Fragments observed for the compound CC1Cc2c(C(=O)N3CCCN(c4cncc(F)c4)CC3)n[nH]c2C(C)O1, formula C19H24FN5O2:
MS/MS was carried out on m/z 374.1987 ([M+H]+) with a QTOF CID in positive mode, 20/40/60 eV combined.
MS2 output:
MAJOR (over 30%): 135.0554 / 179.0813 / 196.1254 / 374.2002
MODERATE (5 to 30%): 67.0178 / 139.0668 / 161.0710 / 356.1862
Collision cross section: 187.6
